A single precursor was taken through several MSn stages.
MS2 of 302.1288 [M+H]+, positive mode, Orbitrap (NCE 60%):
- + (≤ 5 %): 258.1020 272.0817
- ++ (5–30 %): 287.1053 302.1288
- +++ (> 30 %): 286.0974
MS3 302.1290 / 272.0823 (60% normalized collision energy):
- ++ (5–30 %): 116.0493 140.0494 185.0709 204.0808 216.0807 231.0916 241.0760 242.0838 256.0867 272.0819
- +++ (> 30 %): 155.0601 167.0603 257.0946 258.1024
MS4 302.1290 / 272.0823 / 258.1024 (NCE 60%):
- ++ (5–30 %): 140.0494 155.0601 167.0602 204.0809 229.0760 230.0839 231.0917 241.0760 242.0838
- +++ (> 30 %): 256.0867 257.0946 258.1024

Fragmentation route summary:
C19H16N3O+, minus C2H6 gives C17H10N3O+
Predicted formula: C19H15N3O
Class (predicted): Organoheterocyclic compounds / Diazanaphthalenes
Which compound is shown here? Dehydroevodiamine
Propose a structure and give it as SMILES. c12ccccc1=C1CCN3C(=O)c4ccccc4N(C)C3=C1N=2
